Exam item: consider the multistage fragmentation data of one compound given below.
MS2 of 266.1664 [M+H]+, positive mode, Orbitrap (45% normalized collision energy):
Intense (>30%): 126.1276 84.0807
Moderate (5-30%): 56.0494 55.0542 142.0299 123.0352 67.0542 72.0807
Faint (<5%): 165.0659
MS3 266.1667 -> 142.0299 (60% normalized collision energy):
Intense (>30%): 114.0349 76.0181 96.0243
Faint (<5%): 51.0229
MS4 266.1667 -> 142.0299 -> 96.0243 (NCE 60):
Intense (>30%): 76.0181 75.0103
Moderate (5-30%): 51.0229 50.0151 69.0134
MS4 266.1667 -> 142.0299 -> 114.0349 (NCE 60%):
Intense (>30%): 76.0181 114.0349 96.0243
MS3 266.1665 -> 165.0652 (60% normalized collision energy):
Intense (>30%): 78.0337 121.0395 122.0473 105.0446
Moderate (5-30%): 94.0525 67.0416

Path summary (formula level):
C14H21FN3O+ -(C5H17FN2)-> C9H4NO+
Formula: C14H20FN3O
Smiles: CC(C)N1CCC(NC(=O)c2ccc(F)cn2)CC1
